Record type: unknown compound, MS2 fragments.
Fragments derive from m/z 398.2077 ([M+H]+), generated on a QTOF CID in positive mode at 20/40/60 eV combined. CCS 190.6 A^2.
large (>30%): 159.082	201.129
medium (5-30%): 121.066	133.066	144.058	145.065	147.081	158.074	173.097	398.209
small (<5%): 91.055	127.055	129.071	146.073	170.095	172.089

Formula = C22H27N3O4
Smiles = C(=O)(N1CCOC(c2nnc(C)o2)C1)C1(c2ccc(OC)cc2)CC2(CCC2)C1
